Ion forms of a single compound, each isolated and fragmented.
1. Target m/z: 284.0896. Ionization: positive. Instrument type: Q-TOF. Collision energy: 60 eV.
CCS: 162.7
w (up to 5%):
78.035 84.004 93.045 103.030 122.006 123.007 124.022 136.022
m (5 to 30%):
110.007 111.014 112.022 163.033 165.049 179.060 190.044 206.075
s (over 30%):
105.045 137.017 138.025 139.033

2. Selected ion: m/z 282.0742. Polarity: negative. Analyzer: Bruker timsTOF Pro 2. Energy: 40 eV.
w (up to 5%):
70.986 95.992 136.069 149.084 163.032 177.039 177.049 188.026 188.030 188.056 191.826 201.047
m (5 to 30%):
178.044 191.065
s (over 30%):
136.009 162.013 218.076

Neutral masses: 283.0823 from 284.0896 as [M+H]+; 283.0815 from 282.0742 as [M-H]-.
Q: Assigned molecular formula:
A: C12H17N3OS2
Q: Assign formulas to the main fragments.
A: from the [M+H]+ precursor, 206.075 C10H12N3S+; 190.044 C9H8N3S+; 165.049 C8H9N2S+; 163.033 C8H7N2S+
Q: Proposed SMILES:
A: Cc1nc(NCC(C)S(C)=O)c2c(C)csc2n1
Q: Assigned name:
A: N-(2-methanesulfinylpropyl)-2,5-dimethylthieno[2,3-d]pyrimidin-4-amine
